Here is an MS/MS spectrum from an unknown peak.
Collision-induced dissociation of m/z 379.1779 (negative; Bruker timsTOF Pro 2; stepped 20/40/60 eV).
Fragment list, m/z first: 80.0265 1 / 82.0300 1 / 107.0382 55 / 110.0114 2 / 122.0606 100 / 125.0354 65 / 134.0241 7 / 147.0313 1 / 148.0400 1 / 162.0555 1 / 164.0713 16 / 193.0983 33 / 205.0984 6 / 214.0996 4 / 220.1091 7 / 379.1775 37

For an [M-H]- ion, the uncharged species has mass 379.1779 + 1.0073 = 380.1852 Da.
How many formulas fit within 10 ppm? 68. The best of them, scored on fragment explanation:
C21H24N4O3 +0.9 ppm, 100%
C14H24N10OS -0.9 ppm, 100%
C11H22F2N10O3 +1.9 ppm, 100%
Result: C21H24N4O3 (+0.9 ppm, RDBE 12). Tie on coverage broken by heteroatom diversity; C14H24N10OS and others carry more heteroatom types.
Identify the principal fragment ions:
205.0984 C11H13N2O2-, loss of C10H10N2O
193.0983 C10H13N2O2-, loss of C11H10N2O
164.0713 C9H10NO2-, loss of C12H13N3O
134.0241 C7H4NO2-, loss of C14H19N3O
122.0606 C7H8NO-, loss of C14H15N3O2
For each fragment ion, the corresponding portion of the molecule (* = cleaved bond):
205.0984 *CN(C)CC(=O)Nc1cccc(OC)c1
193.0983 *N(C)CC(=O)Nc1cccc(OC)c1
164.0713 *CC(=O)Nc1cccc(OC)c1
134.0241 *Oc1cccc(NC(*)=O)c1
Output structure CCc1ccc(-c2noc(CN(C)CC(=O)Nc3cccc(OC)c3)n2)cc1, formula C21H24N4O3.
